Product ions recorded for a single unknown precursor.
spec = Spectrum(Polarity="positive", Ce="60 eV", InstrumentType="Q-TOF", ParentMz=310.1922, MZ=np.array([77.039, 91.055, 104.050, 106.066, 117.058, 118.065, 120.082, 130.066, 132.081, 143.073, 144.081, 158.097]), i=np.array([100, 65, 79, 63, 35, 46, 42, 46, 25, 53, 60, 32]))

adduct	[M+H]+
formula	C19H23N3O
smiles	NC(=O)c1ccc(C)c(NCC2CCN(c3ccccc3)C2)c1
name	4-methyl-3-{[(1-phenylpyrrolidin-3-yl)methyl]amino}benzamide
